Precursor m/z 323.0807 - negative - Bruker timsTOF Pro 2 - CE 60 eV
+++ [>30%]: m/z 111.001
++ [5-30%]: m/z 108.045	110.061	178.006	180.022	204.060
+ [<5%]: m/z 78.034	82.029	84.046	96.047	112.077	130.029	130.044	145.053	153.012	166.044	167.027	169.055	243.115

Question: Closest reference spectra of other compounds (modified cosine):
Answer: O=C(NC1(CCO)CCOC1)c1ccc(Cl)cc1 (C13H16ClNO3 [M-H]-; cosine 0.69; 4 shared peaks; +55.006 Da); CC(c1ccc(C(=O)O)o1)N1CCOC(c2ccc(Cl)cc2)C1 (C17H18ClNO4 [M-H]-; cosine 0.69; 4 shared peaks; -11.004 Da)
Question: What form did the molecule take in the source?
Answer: [M-H]-
Question: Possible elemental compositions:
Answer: C15H17ClN2O4 (+0.9 ppm), C14H22Cl2O4 (-4.7 ppm), C8H13F5N4O4 (+7.0 ppm); 73 CHNOPSFCl formulas within 10 ppm
Question: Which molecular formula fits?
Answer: C15H17ClN2O4
Question: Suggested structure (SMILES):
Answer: CNC(=O)C1CCC(C(=O)O)N(C(=O)c2ccc(Cl)cc2)C1
